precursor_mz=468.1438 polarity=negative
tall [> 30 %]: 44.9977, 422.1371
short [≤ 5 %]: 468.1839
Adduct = [M+HCOO]-
Formula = C22H22ClN5O2
Precursor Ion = C23H23ClN5O4-
Smiles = CCNC(=O)CC1N=C(c2ccc(Cl)cc2)c2cc(OC)ccc2-n2c(C)nnc21
Instrument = Orbitrap ID-X
Collision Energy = NCE 15
